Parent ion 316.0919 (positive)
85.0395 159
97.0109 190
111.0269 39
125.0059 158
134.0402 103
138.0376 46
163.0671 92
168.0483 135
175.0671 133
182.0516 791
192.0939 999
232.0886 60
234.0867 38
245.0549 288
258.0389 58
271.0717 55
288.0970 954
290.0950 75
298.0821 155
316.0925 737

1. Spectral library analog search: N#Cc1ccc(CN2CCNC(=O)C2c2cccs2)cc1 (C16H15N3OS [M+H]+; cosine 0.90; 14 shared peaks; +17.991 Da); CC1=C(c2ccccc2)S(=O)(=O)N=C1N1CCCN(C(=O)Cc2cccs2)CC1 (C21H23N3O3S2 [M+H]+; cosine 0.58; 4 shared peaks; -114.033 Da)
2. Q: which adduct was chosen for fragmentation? [M+H]+
3. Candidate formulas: C16H14FN3OS (+1.5 ppm), C12H23Cl2NO2S (+6.2 ppm), C16H9N7O (-7.1 ppm), C14H18ClNO5 (-8.7 ppm); 55 CHNOPSFCl formulas within 10 ppm
4. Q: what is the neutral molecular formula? C16H14FN3OS
5. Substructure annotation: lactam; tertiary amine; nitrile; benzene ring; piperazine; thiophene; aryl fluoride
6. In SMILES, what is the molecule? N#Cc1ccc(F)c(CN2CCNC(=O)C2c2cccs2)c1
7. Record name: 4-fluoro-3-{[3-oxo-2-(thiophen-2-yl)piperazin-1-yl]methyl}benzonitrile
8. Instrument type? Bruker timsTOF Pro 2
9. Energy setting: 20 eV
10. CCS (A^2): 173.1
